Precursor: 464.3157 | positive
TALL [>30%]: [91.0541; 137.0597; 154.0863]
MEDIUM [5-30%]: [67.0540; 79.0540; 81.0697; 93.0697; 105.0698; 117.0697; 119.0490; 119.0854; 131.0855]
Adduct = [M+H]+
Candidate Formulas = C30H41NO3 (-0.5 ppm), C17H40F3N7O4 (-2.1 ppm), C23H47ClN3O2P (-2.2 ppm), C27H42FNO4 (-2.9 ppm); 25 CHNOPSFCl formulas within 5 ppm
Formula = C30H41NO3
Smiles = CCC=CCC=CCC=CCC=CCC=CCC=CCCC(=O)NCCc1ccc(O)c(O)c1
Name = dopamine-C22:6
Instrument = Orbitrap ID-X
Collision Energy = merged NCE 15/20/60
